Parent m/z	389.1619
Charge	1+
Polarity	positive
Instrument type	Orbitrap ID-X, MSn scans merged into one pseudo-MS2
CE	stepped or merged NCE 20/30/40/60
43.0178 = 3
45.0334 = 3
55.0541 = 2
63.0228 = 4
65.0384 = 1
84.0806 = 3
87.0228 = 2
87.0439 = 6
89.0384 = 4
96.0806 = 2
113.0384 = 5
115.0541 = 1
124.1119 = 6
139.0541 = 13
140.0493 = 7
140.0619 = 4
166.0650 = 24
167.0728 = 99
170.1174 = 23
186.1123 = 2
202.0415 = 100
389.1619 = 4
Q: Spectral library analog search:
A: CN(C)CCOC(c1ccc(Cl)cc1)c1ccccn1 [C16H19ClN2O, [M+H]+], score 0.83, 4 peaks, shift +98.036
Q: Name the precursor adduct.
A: [M+H]+
Q: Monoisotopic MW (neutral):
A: 388.1554
Q: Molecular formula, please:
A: C21H25ClN2O3
Q: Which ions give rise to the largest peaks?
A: 202.0415 C12H9ClN+, 170.1174 C9H16NO2+, 167.0728 C12H9N+, 166.0650 C12H8N+, 124.1119 C8H14N+, 87.0439 C4H7O2+, 84.0806 C5H10N+, 63.0228 C5H3+
Q: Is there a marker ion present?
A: 84.0806 = tetrahydropyridinium (piperidine type)
Q: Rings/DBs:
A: 10
Q: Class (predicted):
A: Benzenoids > Benzene and substituted derivatives > Benzylethers
Q: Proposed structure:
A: c1cc(C(OC2CCN(CCCC(=O)O)CC2)c2ccccn2)ccc1Cl
Q: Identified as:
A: Bepotastine
